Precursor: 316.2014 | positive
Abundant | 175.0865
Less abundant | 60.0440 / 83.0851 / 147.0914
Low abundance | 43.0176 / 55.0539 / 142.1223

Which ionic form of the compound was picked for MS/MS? [M+H]+. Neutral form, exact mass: 315.1947. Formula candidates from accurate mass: C13H26ClN7 (+1.0 ppm), C18H25N3O2 (-1.8 ppm), C9H27FN7O2P (-2.1 ppm), C10H27ClFN7O (-2.7 ppm), C13H28F3N3S (-4.7 ppm); 10 CHNOPSFCl formulas within 5 ppm. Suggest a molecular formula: C18H25N3O2. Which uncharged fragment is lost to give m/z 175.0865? C8H15NO. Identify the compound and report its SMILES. Cc1cc2c(cc1C)NC(CC(=O)NC1CCCCC1)C(=O)N2. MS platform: Orbitrap ID-X. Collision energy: NCE 60.
